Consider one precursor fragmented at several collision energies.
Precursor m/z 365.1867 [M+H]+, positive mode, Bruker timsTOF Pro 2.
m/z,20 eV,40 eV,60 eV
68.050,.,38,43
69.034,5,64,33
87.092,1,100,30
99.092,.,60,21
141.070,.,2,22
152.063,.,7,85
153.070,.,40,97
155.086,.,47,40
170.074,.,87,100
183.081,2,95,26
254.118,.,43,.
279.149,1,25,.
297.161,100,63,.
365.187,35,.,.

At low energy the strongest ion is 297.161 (C18H21N2O2+), but at high energy 170.074 (C12H10O+) outgrows it.
Fragments: 297.161 C18H21N2O2+; 279.149 C18H19N2O+; 254.118 C16H16NO2+; 183.081 C13H11O+; 170.074 C12H10O+; 155.086 C12H11+; 153.070 C12H9+; 152.063 C12H8+
Formula: C22H24N2O3
Name: 2-{[1,1'-biphenyl]-4-yloxy}-1-(4-cyclopropanecarbonylpiperazin-1-yl)ethan-1-one
Smiles: O=C(COc1ccc(-c2ccccc2)cc1)N1CCN(C(=O)C2CC2)CC1
